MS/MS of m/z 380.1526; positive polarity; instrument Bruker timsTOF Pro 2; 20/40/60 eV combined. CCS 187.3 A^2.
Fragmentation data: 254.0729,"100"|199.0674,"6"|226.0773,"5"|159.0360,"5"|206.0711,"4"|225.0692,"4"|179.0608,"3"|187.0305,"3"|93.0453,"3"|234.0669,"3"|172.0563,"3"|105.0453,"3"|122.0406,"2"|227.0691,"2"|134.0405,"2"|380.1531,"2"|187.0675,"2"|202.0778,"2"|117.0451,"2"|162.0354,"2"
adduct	[M+H]+
formula	C20H18FN5O2
smiles	Cc1cc(CN(C)C(=O)c2cnn(-c3ccccc3F)c2-n2cccc2)no1
name	1-(2-fluorophenyl)-N-methyl-N-[(5-methyl-1,2-oxazol-3-yl)methyl]-5-(1H-pyrrol-1-yl)-1H-pyrazole-4-carboxamide
